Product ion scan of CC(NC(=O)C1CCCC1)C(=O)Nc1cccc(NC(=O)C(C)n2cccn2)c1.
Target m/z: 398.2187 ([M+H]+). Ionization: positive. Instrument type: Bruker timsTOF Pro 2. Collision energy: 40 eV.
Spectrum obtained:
69.070:14[C5H9+] 95.061:100[C5H7N2+] 97.065:20[C6H9O+] 135.092:49[C8H11N2+] 140.107:24[C8H14NO+] 163.087:24[C9H11N2O+] 168.102:6[C9H14NO2+] 231.124:36[C12H15N4O+]
